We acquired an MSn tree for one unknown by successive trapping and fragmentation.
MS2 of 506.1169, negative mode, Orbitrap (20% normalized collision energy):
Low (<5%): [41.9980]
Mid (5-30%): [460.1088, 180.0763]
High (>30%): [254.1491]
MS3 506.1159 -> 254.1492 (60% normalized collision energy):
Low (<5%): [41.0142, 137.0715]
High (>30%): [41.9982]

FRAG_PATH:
C20H26ClFN3O7S- -(C8H6ClFO4S)-> C12H20N3O3-
adduct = [M+HCOO]-
formula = C19H25ClFN3O5S
class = Benzene and substituted derivatives / Halobenzenes
smiles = CCC(C)C(NC(=O)OC(C)(C)C)c1nnc(S(=O)(=O)Cc2c(F)cccc2Cl)o1
